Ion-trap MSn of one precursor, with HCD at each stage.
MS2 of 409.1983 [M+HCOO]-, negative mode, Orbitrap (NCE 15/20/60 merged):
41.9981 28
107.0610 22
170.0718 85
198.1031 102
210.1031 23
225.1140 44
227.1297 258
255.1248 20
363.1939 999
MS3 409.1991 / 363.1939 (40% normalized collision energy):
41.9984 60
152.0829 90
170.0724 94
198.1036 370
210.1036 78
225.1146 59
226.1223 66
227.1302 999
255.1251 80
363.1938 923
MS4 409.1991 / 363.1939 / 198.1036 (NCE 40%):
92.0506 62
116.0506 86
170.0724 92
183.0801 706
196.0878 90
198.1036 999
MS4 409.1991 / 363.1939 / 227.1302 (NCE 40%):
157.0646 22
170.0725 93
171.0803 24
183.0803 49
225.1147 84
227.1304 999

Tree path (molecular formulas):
C21H25N6O3-, minus CH2O2 gives C20H23N6O-, minus C8H11N3O gives C12H12N3-
C21H25N6O3-, minus CH2O2 gives C20H23N6O-, minus C7H8N2O gives C13H15N4-
Molecular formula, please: C20H24N6O
Assigned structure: c1ncc(C(C)(C)C(=O)N2CCC(c3nc(-c4ccccc4)n[nH]3)CC2)[nH]1
